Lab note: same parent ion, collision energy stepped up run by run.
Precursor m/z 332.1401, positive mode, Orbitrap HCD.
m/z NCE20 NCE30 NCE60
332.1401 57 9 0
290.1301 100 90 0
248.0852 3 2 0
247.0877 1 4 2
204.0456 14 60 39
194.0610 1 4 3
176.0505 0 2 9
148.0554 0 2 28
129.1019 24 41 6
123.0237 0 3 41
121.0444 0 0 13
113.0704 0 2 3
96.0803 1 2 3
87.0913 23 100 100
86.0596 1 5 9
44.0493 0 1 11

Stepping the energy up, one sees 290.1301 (C15H17FN3O2+) lose its lead to 87.0913 (C4H11N2+).
{"adduct": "[M+H]+", "fragments": "290.1301 C15H17FN3O2+; 204.0456 C11H7FNO2+; 148.0554 C9H7FN+; 129.1019 C6H13N2O+; 87.0913 C4H11N2+; 44.0493 C2H6N+", "formula": "C17H18FN3O3", "smiles": "CC(=O)N1CCN(C(=O)Cc2cc(-c3ccc(F)cc3)on2)CC1"}
